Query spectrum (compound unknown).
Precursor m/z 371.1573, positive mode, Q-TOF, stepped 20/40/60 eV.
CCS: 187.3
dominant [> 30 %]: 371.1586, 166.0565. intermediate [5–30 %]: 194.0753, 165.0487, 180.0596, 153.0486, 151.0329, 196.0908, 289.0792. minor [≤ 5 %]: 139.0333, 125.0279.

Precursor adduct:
[M+H]+
Computed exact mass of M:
370.1497
Precursor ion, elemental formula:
C16H27N4O2S2+
Give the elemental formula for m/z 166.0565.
C8H10N2S+
Which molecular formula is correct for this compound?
C16H26N4O2S2
functional_groups:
sulfonamide; imidazole; thiazole
Structural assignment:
C1CCCC(N(C)S(=O)(=O)N(C)Cc2c(C)nc3sc(C)cn23)C1
Substance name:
[cyclohexyl(methyl)sulfamoyl]({2,6-dimethylimidazo[2,1-b][1,3]thiazol-5-yl}methyl)methylamine
